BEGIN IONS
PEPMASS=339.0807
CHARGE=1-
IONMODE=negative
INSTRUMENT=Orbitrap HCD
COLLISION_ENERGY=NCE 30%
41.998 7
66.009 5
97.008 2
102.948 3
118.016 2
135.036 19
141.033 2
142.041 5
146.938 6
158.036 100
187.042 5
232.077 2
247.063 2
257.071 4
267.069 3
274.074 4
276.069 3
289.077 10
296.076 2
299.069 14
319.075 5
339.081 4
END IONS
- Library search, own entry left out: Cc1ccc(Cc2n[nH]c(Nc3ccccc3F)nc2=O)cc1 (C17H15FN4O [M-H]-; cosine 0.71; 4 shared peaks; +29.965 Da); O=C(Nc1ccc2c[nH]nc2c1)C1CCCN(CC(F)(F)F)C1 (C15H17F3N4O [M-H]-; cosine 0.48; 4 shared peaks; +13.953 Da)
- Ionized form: [M-H]-
- Candidate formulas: C9H20Cl2F2N4O3 (-0.2 ppm), C16H10F2N6O (-1.3 ppm), C9H16F4N2O7 (-4.1 ppm); 49 CHNOPSFCl formulas within 5 ppm
- Formula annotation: C16H10F2N6O
- Fragment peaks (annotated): 319.075 C16H8FN6O-; 299.069 C16H7N6O-
- Identify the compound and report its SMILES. Fc1ccccc1Nc1nc2nonc2nc1Nc1ccccc1F
